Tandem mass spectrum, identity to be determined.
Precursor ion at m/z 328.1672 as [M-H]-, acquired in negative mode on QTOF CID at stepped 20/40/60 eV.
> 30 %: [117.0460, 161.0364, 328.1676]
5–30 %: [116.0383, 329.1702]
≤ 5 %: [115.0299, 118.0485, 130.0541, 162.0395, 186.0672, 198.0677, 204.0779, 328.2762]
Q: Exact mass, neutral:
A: 329.1739
Q: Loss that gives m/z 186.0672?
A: C8H14O2
Q: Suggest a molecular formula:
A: C18H23N3O3
Q: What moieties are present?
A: amide; methoxy; benzene ring; morpholine; imidazole
Q: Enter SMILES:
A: c1nc2c(C(=O)N3CCOCC3C3CCCC3OC)cccc2[nH]1
Q: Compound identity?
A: 4-[3-(2-methoxycyclopentyl)morpholine-4-carbonyl]-1H-1,3-benzodiazole
